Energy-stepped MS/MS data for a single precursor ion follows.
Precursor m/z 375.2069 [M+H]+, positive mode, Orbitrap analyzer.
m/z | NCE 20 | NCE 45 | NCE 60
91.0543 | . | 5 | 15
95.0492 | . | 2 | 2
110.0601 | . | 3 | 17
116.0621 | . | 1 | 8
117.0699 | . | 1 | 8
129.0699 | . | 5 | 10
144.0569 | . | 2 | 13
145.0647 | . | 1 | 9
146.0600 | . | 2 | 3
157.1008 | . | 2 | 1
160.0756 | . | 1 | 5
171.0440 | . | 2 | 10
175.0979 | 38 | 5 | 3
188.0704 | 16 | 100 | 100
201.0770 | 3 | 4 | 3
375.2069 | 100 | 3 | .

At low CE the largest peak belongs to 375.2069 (C24H27N2O2+); by high CE, 188.0704 (C11H10NO2+) is largest.
Fragments: 188.0704 C11H10NO2+; 171.0440 C11H7O2+; 144.0569 C10H8O+; 129.0699 C10H9+; 110.0601 C6H8NO+; 91.0543 C7H7+
Formula: C24H26N2O2
Smiles: O=C1CCCc2cc(C(=O)N3CC(c4ccccc4)C4CCCC43)ccc2N1
